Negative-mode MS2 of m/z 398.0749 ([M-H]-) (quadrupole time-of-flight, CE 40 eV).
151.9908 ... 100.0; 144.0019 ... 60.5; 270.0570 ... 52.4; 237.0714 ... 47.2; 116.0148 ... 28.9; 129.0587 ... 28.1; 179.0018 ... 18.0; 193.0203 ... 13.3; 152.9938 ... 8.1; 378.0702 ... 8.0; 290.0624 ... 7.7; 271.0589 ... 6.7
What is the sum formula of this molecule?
C17H19ClFN3O3S
Assign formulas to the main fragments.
151.9908 C7H3ClNO-; 144.0019 C6H4ClFN-; 129.0587 C9H7N-
Which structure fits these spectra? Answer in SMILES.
Cc1ccc(NCC(=O)Nc2ccc(Cl)cc2F)cc1S(=O)(=O)N(C)C
